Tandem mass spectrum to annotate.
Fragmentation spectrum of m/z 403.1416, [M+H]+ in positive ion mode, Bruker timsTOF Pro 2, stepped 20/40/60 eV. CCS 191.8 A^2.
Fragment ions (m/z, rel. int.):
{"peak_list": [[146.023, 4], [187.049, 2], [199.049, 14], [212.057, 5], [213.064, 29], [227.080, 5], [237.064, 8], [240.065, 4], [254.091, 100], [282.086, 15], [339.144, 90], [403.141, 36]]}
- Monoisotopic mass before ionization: 402.1337
- Molecular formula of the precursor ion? C17H22F3N4O2S+
- Fragment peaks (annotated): 339.144 C16H18F3N4O+, 254.091 C12H11F3N3+, 237.064 C12H8F3N2+
- Single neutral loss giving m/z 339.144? CH4OS
- State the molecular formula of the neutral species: C17H21F3N4O2S
- Compound: 2-{3,5-dimethyl-1-[5-(trifluoromethyl)pyridin-2-yl]-1H-pyrazol-4-yl}-N-(2-methanesulfinylpropyl)acetamide
- SMILES: Cc1nn(-c2ccc(C(F)(F)F)cn2)c(C)c1CC(=O)NCC(C)S(C)=O
